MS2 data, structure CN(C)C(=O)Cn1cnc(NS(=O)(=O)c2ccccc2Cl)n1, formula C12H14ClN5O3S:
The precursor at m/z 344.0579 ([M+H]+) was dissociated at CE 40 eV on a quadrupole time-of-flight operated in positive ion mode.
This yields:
idx;m/z;Rel. Int.;label
1;72.0446;132;C3H6NO+
2;85.0525;123;C2H5N4+
3;86.0604;932;C4H8NO+
4;97.0516;526;C3H5N4+
5;98.0596;193;
6;100.0874;109;
7;111.0005;239;
8;125.0155;198;C7H6Cl+
9;169.0966;999;
10;174.9619;204;C6H4ClO2S+
11;271.0036;91;C9H8ClN4O2S+
Collision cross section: 175.5
